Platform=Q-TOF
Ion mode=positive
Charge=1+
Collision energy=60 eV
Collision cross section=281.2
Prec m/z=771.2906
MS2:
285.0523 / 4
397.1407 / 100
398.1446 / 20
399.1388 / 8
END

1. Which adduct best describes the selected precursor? [2M+Na]+
2. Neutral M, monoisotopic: 374.1510
3. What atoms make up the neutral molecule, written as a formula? C19H23ClN4O2
4. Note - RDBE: 10
